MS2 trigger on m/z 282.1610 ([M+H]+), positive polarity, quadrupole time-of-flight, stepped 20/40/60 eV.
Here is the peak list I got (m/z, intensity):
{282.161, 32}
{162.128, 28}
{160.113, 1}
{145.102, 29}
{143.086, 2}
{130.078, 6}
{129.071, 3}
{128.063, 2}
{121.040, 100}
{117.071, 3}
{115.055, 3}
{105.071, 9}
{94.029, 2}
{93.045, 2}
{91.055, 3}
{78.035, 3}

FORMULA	C17H19N3O
GROUPS	urea, benzene ring, pyridine, pyrrolidine
SMILES	Cc1cccc(C2CCCN2C(=O)Nc2cccnc2)c1
